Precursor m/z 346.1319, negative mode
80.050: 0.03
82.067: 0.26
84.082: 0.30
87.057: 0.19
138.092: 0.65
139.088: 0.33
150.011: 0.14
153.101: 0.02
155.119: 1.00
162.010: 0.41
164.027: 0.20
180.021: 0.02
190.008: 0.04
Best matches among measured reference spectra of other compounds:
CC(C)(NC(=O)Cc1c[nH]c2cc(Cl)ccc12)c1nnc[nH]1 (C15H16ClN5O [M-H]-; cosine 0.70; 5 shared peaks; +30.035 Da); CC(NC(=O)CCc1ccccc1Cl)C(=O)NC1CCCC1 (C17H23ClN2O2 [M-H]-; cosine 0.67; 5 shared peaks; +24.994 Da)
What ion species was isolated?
[M-H]-
Neutral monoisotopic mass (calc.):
347.1401
Formulas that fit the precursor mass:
C18H22ClN3O2 (-2.5 ppm), C16H21ClF3N3 (+4.5 ppm), C10H23ClFN5O5 (+5.8 ppm); 63 CHNOPSFCl formulas within 10 ppm
Molecular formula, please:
C18H22ClN3O2
What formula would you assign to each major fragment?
162.010 C9H5ClN-; 155.119 C8H15N2O-; 139.088 C7H11N2O-; 138.092 C8H12NO-; 84.082 C5H10N-
Q: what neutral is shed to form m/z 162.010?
C9H16N2O2
Functional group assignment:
amide; benzene ring; indole; aryl chloride
Output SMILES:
CC(NC(=O)Cc1c[nH]c2cc(Cl)ccc12)C(=O)NC1CCCC1
Instrument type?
Bruker timsTOF Pro 2
Collision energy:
60 eV
Collision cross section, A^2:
188.0
